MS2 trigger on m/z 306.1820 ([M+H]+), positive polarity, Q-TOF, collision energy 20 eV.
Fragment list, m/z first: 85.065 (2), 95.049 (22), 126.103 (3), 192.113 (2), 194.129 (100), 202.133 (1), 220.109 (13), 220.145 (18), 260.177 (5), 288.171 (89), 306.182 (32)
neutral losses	H2O (water) to 288.171
formula	C16H23N3O3
smiles	O=C(N1CCCC(c2noc(C3CC3)n2)C1)C1(O)CCCC1
